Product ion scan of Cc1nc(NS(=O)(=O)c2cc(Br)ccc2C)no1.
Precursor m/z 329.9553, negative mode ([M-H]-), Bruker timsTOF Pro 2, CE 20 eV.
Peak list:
less abundant, 5-30% at m/z 329.956 [C10H9BrN3O3S-] / 272.933.
abundant, 30-100% at m/z 232.928 [C7H6BrO2S-].
